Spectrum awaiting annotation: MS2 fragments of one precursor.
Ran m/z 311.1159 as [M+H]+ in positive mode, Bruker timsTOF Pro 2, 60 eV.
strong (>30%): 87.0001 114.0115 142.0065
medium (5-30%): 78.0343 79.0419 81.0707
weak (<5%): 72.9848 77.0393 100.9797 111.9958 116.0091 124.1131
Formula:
C15H19ClN2O3
Structure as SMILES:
Cn1cc(Cl)cc1C(=O)N1C(C(=O)O)CC2CCCCC21
